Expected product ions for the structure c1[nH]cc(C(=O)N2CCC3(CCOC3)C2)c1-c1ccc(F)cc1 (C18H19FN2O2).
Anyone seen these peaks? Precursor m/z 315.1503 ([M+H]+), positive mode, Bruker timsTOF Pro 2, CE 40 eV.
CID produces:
High: m/z 188.0513
Mid: m/z 77.0390,79.0545,81.0702,91.0546,93.0702,111.0808,124.0760,126.0554,128.1071,133.0450,154.0865,160.0564
Low: m/z 82.0655,83.0858,109.0650,110.0968,126.0919,315.1502
CCS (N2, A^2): 175.0
